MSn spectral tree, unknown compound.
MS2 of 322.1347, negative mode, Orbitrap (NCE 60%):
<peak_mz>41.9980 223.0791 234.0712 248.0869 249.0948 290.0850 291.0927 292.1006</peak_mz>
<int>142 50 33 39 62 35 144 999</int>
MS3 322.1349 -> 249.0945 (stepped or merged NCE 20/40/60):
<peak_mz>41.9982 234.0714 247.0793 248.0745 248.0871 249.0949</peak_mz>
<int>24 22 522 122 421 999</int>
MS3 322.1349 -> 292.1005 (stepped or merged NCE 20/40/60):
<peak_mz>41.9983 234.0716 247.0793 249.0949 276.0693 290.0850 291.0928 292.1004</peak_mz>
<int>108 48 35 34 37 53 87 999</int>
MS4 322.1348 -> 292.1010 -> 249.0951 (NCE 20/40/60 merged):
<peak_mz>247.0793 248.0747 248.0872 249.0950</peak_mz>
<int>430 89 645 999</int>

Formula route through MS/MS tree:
C19H17FN3O- -(C2H5N2O)-> C17H12FN-
C19H17FN3O- -(CH4N)-> C18H13FN2O- -(CHNO)-> C17H12FN-
Ionization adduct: [M-H]-. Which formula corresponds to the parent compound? C19H18FN3O. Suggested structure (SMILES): Fc1cc2c3c(c(-c4ccc(CNC)cc4)[nH]c3c1)CCNC2=O. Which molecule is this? Rucaparib.
